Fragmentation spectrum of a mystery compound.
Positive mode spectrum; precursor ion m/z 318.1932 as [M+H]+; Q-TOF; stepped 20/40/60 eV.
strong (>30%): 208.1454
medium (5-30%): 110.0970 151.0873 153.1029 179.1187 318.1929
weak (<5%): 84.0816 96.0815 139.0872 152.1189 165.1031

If [M+H]+ is correct, the neutral compound is 318.1932 - 1.0073 = 317.1859 Da.
Even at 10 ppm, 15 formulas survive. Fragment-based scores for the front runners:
C13H24FN5O3 -1.2 ppm, 100%
C16H23N5O2 +2.4 ppm, 100%
C14H28N3O3P -2.9 ppm, 100%
Coverage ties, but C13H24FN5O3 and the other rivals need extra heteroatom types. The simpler C16H23N5O2 is right (+2.4 ppm; RDBE 8).
Here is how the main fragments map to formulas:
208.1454 C11H18N3O+, loss of C5H6N2O
179.1187 C10H15N2O+, loss of C6H9N3O
153.1029 C8H13N2O+, loss of C8H11N3O
151.0873 C8H11N2O+, loss of C8H13N3O
139.0872 C7H11N2O+, loss of C9H13N3O
110.0970 C7H12N+, loss of C9H12N4O2
Cleavage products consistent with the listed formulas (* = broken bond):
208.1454 *CN1CCCC(c2nnc(CC)o2)C1C
179.1187 *CCCC(c1nnc(CC)o1)C(*)C
110.0970 *CN1CCCC(*)C1C
The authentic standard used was (2S,3S)-1-[(3-cyclopropyl-1,2,4-oxadiazol-5-yl)methyl]-3-(5-ethyl-1,3,4-oxadiazol-2-yl)-2-methylpiperidine, C16H23N5O2, SMILES n1c(C2CC2)noc1CN1CCCC(c2nnc(CC)o2)C1C.
